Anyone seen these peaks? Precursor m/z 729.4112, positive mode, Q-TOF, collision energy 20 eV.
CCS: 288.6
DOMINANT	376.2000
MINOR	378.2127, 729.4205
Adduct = [2M+Na]+
Neutral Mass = 353.2103
Formula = C21H27N3O2
Fragments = 376.2000 C21H27N3NaO2+
